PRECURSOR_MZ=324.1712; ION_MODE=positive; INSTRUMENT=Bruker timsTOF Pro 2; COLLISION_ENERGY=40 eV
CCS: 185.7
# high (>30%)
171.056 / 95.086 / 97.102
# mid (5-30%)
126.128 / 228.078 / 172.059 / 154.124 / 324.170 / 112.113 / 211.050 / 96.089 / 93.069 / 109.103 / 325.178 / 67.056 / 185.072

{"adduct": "[M+H]+", "formula": "C19H21N3O2", "groups": "amide; nitrile; benzene ring; pyridine", "smiles": "CC1CCC(NC(=O)Cn2cc(C#N)c(=O)c3ccccc32)CC1"}
